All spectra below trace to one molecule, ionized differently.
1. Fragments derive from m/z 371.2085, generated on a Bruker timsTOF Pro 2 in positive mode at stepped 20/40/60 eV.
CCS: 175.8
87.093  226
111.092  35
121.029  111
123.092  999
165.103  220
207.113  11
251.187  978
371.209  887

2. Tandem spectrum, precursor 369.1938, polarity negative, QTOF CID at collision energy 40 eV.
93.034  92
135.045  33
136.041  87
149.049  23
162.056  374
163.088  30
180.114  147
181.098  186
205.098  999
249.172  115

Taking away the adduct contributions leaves 370.2012 from 371.2085 as [M+H]+; 370.2011 from 369.1938 as [M-H]-.
1. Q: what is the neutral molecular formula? C20H26N4O3
2. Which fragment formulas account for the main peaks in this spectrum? from the [M-H]- precursor, 249.172 C13H21N4O-; 205.098 C11H13N2O2-; 180.114 C9H14N3O-; 162.056 C9H8NO2-; 93.034 C6H5O-
3. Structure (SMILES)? Cc1nn(C)c(C)c1CCC(=O)N1CCN(C(=O)c2ccccc2O)CC1
